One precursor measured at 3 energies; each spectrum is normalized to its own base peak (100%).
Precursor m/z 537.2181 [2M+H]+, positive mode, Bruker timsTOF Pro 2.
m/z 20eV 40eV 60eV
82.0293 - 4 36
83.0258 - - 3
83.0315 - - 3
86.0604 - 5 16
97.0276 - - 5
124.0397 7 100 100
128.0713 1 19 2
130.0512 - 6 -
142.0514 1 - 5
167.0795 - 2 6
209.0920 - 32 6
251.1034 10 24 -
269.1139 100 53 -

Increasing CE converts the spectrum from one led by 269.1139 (C12H17N2O5+) to one led by 124.0397 (C6H6NO2+).
Peak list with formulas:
269.1139 C12H17N2O5+; 251.1034 C12H15N2O4+; 209.0920 C10H13N2O3+; 128.0713 C6H10NO2+; 124.0397 C6H6NO2+; 86.0604 C4H8NO+; 82.0293 C4H4NO+
Molecular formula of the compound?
C12H16N2O5
Identify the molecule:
2-[4-(3,5-dimethyl-1,2-oxazole-4-carbonyl)morpholin-3-yl]acetic acid
Suggested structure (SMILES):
Cc1noc(C)c1C(=O)N1CCOCC1CC(=O)O
